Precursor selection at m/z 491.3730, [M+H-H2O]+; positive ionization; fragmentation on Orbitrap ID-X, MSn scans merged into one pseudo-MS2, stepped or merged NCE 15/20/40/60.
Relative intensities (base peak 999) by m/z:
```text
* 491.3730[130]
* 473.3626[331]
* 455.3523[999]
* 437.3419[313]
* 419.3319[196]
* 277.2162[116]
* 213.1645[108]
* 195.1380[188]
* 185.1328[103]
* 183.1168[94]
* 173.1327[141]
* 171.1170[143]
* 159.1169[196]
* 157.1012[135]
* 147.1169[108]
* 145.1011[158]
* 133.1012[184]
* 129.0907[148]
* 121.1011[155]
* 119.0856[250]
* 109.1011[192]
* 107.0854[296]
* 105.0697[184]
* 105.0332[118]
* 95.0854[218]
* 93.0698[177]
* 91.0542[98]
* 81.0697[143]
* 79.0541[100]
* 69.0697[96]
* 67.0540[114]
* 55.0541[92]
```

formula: C30H52O6
name: Fasciculol C
smiles: CC(C)(O)C(O)CCC(CO)C1CCC2(C)C3=C(CC(O)C12C)C1(C)CC(O)C(O)C(C)(C)C1CC3
